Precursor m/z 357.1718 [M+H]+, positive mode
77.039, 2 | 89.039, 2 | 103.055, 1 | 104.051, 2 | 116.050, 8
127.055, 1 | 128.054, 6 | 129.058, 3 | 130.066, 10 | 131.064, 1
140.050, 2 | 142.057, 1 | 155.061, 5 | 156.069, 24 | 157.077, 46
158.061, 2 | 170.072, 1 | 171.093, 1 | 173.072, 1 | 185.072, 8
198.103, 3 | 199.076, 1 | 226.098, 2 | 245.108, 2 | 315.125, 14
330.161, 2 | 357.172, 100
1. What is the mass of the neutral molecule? 356.1637
2. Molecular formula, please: C22H20N4O
3. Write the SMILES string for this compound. CC(C)N(Cc1ccc(C#N)cc1)C(=O)c1cnnc(-c2ccccc2)c1
4. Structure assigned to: N-[(4-cyanophenyl)methyl]-6-phenyl-N-(propan-2-yl)pyridazine-4-carboxamide
5. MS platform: Bruker timsTOF Pro 2
6. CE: 20/40/60 eV combined
7. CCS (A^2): 184.6
